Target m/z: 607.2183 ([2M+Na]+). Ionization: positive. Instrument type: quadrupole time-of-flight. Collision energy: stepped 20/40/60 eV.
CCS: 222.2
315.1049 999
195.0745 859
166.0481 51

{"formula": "C11H15F3N4O2"}
